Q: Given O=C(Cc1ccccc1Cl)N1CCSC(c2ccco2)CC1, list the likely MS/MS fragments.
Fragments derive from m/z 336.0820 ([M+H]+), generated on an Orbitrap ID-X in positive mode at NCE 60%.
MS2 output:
strong (>30%): 79.0539 [C6H7+] 90.0369 [C3H8NS+] 107.0488 [C7H7O+] 125.0149 [C7H6Cl+]
medium (5-30%): 61.0104 [C2H5S+] 95.0488 [C6H7O+]
weak (<5%): 77.0382 [C6H5+]
